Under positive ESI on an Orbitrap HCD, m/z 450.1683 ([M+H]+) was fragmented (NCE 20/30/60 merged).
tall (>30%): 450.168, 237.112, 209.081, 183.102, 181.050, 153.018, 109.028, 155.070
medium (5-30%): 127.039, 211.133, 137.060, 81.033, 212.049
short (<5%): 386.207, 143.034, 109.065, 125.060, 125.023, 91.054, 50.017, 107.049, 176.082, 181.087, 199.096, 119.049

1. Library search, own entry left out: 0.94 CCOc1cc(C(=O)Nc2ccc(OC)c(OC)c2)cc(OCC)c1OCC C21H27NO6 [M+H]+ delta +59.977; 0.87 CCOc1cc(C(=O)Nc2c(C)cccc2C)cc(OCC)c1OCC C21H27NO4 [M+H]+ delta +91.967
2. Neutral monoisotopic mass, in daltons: 449.1621
3. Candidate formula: C21H27N3O6S
4. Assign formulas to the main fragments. 237.112 C13H17O4+, 209.081 C11H13O4+, 183.102 C10H15O3+
5. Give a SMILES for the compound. c1c(C(=O)Nc2ccc3c(c2)N(C)S(=O)(=O)N3C)cc(OCC)c(OCC)c1OCC
